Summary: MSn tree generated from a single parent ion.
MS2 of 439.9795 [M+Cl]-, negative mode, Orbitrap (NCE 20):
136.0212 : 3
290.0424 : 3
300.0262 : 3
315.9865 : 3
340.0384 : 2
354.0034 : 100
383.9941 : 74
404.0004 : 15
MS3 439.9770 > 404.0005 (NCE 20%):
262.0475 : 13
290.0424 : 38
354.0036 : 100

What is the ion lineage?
C16H8ClF5NO4S- -(ClH)-> C16H7F5NO4S-
Predicted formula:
C16H8F5NO4S
Inferred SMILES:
N#Cc1cc(F)cc(Oc2ccc3c(c2C(F)F)C(O)C(F)(F)S3(=O)=O)c1
Name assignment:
HIF-2alpha-IN-1
